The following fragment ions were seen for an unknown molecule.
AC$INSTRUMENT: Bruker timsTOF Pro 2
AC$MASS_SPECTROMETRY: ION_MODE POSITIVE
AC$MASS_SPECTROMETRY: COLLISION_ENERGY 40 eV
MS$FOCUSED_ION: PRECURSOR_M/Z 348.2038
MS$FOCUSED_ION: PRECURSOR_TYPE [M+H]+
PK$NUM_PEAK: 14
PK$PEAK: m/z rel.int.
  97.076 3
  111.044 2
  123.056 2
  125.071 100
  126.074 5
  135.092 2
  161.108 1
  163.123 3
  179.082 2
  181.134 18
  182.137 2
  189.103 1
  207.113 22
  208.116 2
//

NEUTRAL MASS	347.1957
PRECURSOR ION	C17H26N5O3+
FRAGMENTS	207.113 C11H15N2O2+, 181.134 C10H17N2O+, 125.071 C6H9N2O+
FORMULA	C17H25N5O3
SMILES	CCn1ccnc1C1OCCCC1C(=O)NCc1cn(C)nc1OC
